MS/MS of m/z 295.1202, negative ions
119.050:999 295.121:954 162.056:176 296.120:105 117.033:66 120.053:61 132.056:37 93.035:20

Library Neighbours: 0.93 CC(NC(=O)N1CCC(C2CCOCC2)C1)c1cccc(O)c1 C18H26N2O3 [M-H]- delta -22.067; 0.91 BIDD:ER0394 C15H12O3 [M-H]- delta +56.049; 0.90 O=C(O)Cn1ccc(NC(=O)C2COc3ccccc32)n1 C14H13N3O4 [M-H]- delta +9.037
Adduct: [M-H]-
Formula: C16H16N4O2
Rdbe: 11
Smiles: CC(NC(=O)c1ccnc2c1ncn2C)c1cccc(O)c1
Name: N-[(1R)-1-(3-hydroxyphenyl)ethyl]-3-methyl-3H-imidazo[4,5-b]pyridine-7-carboxamide
Instrument: Bruker timsTOF Pro 2
Collision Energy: 20/40/60 eV combined
Ccs: 181.3
